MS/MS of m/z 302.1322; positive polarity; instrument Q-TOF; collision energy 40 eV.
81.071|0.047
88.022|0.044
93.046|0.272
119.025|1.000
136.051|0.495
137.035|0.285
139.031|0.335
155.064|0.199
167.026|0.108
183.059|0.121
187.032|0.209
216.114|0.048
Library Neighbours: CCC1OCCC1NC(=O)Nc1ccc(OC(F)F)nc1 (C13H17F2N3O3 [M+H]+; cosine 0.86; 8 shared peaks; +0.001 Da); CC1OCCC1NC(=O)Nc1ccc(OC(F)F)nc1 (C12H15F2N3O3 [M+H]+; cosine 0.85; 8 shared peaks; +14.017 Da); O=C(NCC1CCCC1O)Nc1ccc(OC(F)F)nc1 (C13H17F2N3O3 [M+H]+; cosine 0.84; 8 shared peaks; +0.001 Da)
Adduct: [M+H]+
Candidate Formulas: C15H21ClFNO2 (+1.5 ppm), C13H17F2N3O3 (+3.7 ppm), C10H24ClN3O3S (+7.4 ppm), C12H19N3O6 (-8.2 ppm); 33 CHNOPSFCl formulas within 10 ppm
Formula: C13H17F2N3O3
Groups: urea; pyridine
Smiles: CC1(C)OCCC1NC(=O)Nc1ccc(OC(F)F)nc1
